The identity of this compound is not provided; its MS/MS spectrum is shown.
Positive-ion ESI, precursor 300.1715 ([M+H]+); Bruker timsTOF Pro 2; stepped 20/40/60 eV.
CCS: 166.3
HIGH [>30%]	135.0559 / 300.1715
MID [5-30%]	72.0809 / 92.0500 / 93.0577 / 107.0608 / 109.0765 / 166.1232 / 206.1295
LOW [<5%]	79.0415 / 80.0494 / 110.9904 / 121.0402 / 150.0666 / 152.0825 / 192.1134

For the [M+H]+ case the neutral comes to 300.1715 - 1.0073 = 299.1642 Da.
21 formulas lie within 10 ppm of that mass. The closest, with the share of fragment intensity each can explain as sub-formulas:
C14H22FN3O3 -1.0 ppm, 98%
C17H21N3O2 +2.8 ppm, 98%
C10H18FN9O +8.0 ppm, 99%
C14H25N3O2S -8.4 ppm, 99%
Equal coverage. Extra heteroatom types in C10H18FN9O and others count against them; C17H21N3O2 stands (+2.8 ppm, RDBE 9).
Candidate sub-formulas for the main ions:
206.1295 C11H16N3O+, loss of C6H6O
166.1232 C10H16NO+, loss of C7H6N2O
135.0559 C7H7N2O+, loss of C10H15NO
107.0608 C6H7N2+, loss of C11H15NO2
93.0577 C6H7N+, loss of C11H15N2O2
92.0500 C6H6N+, loss of C11H16N2O2
72.0809 C4H10N+, loss of C13H12N2O2
For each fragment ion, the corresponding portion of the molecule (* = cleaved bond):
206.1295 *C(CC)CNC(=O)NCc1cccnc1
166.1232 *NCC(CC)Oc1ccccc1
135.0559 *C(=O)NCc1cccnc1
107.0608 *NCc1cccnc1
Thus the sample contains 1-(2-phenoxybutyl)-3-[(pyridin-3-yl)methyl]urea (C17H21N3O2), drawn as CCC(CNC(=O)NCc1cccnc1)Oc1ccccc1.
